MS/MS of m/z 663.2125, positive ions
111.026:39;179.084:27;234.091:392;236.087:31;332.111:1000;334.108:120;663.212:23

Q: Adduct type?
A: [2M+H]+
Q: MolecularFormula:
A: C13H21N3O3S2
Q: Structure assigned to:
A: 1-(1-methanesulfonylpiperidin-3-yl)-3-[(3-methylthiophen-2-yl)methyl]urea
Q: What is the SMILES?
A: Cc1ccsc1CNC(=O)NC1CCCN(S(C)(=O)=O)C1
Q: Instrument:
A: Bruker timsTOF Pro 2
Q: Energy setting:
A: 20 eV
Q: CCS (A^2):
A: 239.3
